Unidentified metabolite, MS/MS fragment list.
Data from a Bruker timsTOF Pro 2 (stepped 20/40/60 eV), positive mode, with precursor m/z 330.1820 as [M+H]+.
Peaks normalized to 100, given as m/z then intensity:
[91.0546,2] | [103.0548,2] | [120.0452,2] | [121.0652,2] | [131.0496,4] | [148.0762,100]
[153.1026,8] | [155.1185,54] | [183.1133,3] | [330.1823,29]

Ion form [M+H]+; neutral M computed as 330.1820 - 1.0073 = 329.1747.
Exam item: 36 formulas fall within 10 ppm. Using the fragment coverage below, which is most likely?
C11H23N9OS +0.3 ppm, 100%
C18H23N3O3 +2.4 ppm, 100%
C12H24N7O2P +5.5 ppm, 100%
C11H20FN9O2 +7.1 ppm, 100%
Rather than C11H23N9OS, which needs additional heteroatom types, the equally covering C18H23N3O3 is selected (+2.4 ppm, RDBE 9).
Here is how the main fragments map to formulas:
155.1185 C8H15N2O+, loss of C10H9NO2
153.1026 C8H13N2O+, loss of C10H11NO2
148.0762 C9H10NO+, loss of C9H14N2O2
131.0496 C9H7O+, loss of C9H17N3O2
Record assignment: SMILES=O=C(C1NCCOc2ccccc21)N1CCC2(CCNC2=O)CC1; formula=C18H23N3O3
